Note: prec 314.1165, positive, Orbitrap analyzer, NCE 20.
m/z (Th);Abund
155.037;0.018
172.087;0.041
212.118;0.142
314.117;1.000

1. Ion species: [M+H]+
2. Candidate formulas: C16H16ClN5 (-0.6 ppm), C21H15NO2 (-3.4 ppm), C19H14F3N (+4.4 ppm), C10H20FN3O5S (-4.9 ppm); 22 CHNOPSFCl formulas within 5 ppm
3. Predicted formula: C16H16ClN5
4. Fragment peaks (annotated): 212.118 C13H14N3+, 172.087 C10H10N3+
5. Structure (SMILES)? Cc1nc2ccccc2nc1N1CC(Cn2cc(Cl)cn2)C1
6. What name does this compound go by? 2-{3-[(4-chloro-1H-pyrazol-1-yl)methyl]azetidin-1-yl}-3-methylquinoxaline
